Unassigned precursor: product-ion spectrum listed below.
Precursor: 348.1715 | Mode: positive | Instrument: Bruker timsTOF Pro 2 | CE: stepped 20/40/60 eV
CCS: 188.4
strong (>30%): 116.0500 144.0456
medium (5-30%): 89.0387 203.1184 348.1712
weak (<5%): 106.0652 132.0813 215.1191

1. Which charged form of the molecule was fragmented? [M+H]+
2. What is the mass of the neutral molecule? 347.1634
3. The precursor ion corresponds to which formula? C21H22N3O2+
4. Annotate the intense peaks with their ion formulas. 144.0456 C9H6NO+; 116.0500 C8H6N+; 89.0387 C7H5+
5. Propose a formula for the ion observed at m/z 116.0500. C8H6N+
6. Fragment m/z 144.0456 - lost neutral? C12H16N2O
7. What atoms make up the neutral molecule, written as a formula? C21H21N3O2
8. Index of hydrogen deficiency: 13
9. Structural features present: amide; lactam; nitrile; benzene ring
10. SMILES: CCN(C(=O)c1cccc(CC#N)c1)C1CCN(c2ccccc2)C1=O
11. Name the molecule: 3-(cyanomethyl)-N-ethyl-N-(2-oxo-1-phenylpyrrolidin-3-yl)benzamide
